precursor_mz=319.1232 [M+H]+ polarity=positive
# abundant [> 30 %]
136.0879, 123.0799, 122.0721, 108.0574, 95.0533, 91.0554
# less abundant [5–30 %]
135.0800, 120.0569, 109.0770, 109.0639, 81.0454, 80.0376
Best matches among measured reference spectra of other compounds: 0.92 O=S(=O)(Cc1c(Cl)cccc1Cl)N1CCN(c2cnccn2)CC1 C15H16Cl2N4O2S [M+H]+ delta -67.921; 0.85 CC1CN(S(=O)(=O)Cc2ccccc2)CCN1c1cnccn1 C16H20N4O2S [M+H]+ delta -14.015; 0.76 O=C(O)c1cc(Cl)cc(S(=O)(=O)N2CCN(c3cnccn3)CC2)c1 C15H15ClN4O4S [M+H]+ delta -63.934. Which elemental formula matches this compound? C15H18N4O2S. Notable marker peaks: 91.0554 = benzyl/tropylium. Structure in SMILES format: O=S(=O)(Cc1ccccc1)N1CCN(c2cnccn2)CC1. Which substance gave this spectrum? 2-(4-phenylmethanesulfonylpiperazin-1-yl)pyrazine. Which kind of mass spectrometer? Bruker timsTOF Pro 2. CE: 60 eV. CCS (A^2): 170.1.
